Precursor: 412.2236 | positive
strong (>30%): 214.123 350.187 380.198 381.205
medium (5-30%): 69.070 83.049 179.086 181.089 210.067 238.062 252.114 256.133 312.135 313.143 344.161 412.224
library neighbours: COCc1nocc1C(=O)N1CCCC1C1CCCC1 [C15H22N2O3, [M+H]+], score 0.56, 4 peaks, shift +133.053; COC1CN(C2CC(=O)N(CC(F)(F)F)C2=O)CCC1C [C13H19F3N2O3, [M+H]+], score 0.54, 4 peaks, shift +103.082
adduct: [M+H]+
candidate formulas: C10H28F3N9O5 (-0.5 ppm), C23H29N3O4 (+1.3 ppm), C17H30N7O3P (+3.8 ppm), C21H26FN7O (-4.8 ppm); 38 CHNOPSFCl formulas within 5 ppm
formula: C23H29N3O4
neutral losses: CH4O (methanol) to 380.198
class: Indoles and derivatives / Pyridoindoles
smiles: C=CC(C)(C)C12C=C(OC)C(=O)N3C(C(C)C)C(=O)NC31N(OC)c1ccccc12
instrument: Orbitrap ID-X
collision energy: merged NCE 15/20/60
